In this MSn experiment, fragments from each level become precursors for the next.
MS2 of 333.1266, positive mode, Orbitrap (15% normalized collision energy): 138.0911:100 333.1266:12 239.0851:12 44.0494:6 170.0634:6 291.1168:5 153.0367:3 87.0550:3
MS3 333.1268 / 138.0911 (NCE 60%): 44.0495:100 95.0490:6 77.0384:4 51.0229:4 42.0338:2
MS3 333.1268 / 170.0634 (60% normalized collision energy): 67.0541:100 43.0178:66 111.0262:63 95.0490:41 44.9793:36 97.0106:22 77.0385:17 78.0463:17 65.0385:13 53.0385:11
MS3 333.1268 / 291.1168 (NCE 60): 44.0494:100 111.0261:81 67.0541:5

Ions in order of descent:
C17H21N2O3S+, minus C9H9NO2S gives C8H12NO+
C17H21N2O3S+, minus C9H9NO2 gives C8H12NOS+
C17H21N2O3S+, minus C2H2O gives C15H19N2O2S+
1. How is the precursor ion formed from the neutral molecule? [M+H]+
2. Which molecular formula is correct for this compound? C17H20N2O3S
3. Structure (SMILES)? CC(=O)c1ccc(CCNC(=O)NCCOc2ccccc2)s1
